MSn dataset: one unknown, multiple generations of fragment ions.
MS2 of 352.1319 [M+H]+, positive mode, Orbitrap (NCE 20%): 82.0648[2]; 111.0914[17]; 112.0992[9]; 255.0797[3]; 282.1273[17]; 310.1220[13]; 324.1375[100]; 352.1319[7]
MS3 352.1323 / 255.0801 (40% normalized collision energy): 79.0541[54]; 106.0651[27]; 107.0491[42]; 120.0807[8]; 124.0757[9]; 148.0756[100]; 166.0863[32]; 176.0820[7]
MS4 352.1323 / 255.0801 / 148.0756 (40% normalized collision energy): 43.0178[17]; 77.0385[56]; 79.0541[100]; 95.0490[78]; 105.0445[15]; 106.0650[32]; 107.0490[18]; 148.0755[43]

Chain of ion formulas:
C16H22N3O4S+, minus C5H7NO gives C11H15N2O3S+, minus C2H5NO2S gives C9H10NO+
Give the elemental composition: C16H21N3O4S. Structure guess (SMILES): CC(=O)Nc1cc(S(=O)(=O)N2CCN(C3CC3)C(=O)C2)ccc1C.
